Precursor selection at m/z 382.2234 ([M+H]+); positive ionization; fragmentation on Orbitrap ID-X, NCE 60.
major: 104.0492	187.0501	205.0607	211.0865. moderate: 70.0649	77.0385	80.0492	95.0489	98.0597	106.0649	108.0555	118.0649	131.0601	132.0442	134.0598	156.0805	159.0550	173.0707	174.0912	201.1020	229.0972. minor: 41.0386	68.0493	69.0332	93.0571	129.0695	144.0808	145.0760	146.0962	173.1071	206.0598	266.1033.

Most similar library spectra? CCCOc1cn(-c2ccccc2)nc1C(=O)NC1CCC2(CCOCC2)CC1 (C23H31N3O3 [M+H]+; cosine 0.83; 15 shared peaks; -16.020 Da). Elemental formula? C21H27N5O2. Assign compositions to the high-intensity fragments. 211.0865 C13H11N2O+; 201.1020 C12H13N2O+; 187.0501 C10H7N2O2+; 159.0550 C9H7N2O+; 104.0492 C7H6N+. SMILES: CCCOc1cn(-c2ccccc2)nc1C(=O)Nc1cc(C)nn1C(C)(C)C. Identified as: N-(1-tert-butyl-3-methyl-1H-pyrazol-5-yl)-1-phenyl-4-propoxy-1H-pyrazole-3-carboxamide.
